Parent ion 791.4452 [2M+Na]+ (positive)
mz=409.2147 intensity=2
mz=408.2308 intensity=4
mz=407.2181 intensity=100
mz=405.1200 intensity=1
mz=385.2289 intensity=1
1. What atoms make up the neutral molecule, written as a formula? C20H28N6O2
2. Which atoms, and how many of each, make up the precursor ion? C40H56N12NaO4+
3. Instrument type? Bruker timsTOF Pro 2
4. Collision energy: 40 eV
5. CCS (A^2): 276.8
